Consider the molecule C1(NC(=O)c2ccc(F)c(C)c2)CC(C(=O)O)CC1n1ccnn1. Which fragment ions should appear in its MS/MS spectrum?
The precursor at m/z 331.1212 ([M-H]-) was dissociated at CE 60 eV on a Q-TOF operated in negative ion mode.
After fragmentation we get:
strong: [68.025 [C2H2N3-] 114.035 [C8H4N-] 134.041 [C8H5FN-]]
medium: [109.047 [C7H6F-] 121.078 176.052 [C10H7FNO-] 215.062 229.077]
weak: [65.998 132.043 148.053 148.057 [C9H7FN-] 175.045 177.045 202.065 239.100]
CCS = 177.9
